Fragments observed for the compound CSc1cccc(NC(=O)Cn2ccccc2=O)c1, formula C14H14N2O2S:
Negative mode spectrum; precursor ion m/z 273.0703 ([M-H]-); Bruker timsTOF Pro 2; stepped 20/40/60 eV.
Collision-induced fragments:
273.0709:999[C14H13N2O2S-] 108.0457:876[C6H6NO-] 94.0298:315[C5H4NO-] 150.0019:101[C7H4NOS-] 123.0144:93[C6H5NS-] 138.0380:59[C7H8NS-] 81.0337:30
Collision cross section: 167.1
